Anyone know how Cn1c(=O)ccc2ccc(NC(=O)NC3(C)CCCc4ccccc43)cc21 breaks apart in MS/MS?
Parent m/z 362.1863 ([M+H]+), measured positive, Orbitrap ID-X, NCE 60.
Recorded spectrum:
145.076, 3% <C9H9N2+>; 145.101, 5% <C11H13+>; 160.063, 10% <C9H8N2O+>; 173.071, 3% <C10H9N2O+>; 175.087, 42% <C10H11N2O+>; 186.043, 3% <C10H6N2O2+>; 201.066, 100% <C11H9N2O2+>
